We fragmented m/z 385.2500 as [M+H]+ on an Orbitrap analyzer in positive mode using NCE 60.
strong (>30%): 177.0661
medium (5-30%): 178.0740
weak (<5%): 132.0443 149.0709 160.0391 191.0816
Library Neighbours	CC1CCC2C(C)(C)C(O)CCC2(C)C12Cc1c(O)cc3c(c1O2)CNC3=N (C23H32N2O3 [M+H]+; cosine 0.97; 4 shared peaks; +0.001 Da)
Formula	C23H32N2O3
Class	Organoheterocyclic compounds > Isoindoles and derivatives > Isoindoles
Smiles	CC1CCC2C(C)(C)C(O)CCC2(C)C12Cc1c(O)cc3c(c1O2)C(N)=NC3
